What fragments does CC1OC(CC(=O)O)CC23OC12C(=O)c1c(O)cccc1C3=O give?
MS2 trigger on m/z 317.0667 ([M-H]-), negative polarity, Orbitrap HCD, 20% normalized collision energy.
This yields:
185.0601: 7 C12H9O2- | 187.0394: 11 C11H7O3- | 188.0473: 8 C11H8O3- | 216.0419: 6 C12H8O4- | 229.0496: 29 C13H9O4- | 237.0547: 18 C15H9O3- | 255.0651: 35 C15H11O4- | 317.0648: 100 C16H13O7-
